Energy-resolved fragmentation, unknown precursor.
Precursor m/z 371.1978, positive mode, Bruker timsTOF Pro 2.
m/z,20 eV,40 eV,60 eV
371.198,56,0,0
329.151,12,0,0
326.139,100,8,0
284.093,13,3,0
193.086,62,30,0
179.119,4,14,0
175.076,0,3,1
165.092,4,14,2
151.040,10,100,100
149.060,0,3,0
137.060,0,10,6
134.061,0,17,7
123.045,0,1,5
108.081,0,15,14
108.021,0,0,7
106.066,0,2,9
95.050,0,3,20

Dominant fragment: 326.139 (C19H20NO4+) at low energy, 151.040 (C8H7O3+) at high energy.
Adduct	[M+H]+
Formula	C21H26N2O4
Name	N-[5-(ethylcarbamoyl)-2-methylphenyl]-4-methoxy-2-propoxybenzamide
Smiles	CCCOc1cc(OC)ccc1C(=O)Nc1cc(C(=O)NCC)ccc1C
